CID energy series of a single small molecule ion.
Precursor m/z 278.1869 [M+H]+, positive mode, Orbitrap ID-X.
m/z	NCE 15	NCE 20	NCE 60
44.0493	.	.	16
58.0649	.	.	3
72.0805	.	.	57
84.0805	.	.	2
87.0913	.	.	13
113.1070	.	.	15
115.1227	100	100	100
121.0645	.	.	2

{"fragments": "115.1227 C6H15N2+, 113.1070 C6H13N2+, 87.0913 C4H11N2+, 72.0805 C4H10N+, 44.0493 C2H6N+", "formula": "C15H23N3O2", "smiles": "CCN1CCN(C(=O)NCCc2ccc(O)cc2)CC1"}
